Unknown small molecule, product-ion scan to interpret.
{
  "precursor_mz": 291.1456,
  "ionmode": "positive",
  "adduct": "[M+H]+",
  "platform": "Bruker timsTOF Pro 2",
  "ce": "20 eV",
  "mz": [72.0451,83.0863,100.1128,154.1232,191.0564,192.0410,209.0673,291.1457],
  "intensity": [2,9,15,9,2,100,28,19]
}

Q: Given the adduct [M+H]+, what is the neutral mass? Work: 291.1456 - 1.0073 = 290.1383 Da.
Of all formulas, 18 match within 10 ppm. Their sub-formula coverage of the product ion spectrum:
C14H18N4O3 +1.5 ppm, 100%
C12H23N2O4P -4.2 ppm, 100%
C9H19ClN8O +4.4 ppm, 100%
C13H23ClN2O3 -4.8 ppm, 100%
Tie-break: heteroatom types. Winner C14H18N4O3 (+1.5 ppm, RDBE 8); runner-up C12H23N2O4P needs more element kinds.
Main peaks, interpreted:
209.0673 C8H9N4O3+, loss of C6H10
192.0410 C8H6N3O3+, loss of C6H13N
154.1232 C9H16NO+, loss of C5H3N3O2
100.1128 C6H14N+, loss of C8H5N3O3
83.0863 C6H11+, loss of C8H8N4O3
Assign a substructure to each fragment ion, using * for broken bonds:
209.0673 *NC(=O)CCn1cc(C#N)c(=O)[nH]c1=O
192.0410 *C(=O)CCn1cc(C#N)c(=O)[nH]c1=O
154.1232 *CCC(=O)NC1CCCCC1
100.1128 *NC1CCCCC1
The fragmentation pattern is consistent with N#Cc1cn(CCC(=O)NC2CCCCC2)c(=O)[nH]c1=O, formula C14H18N4O3.
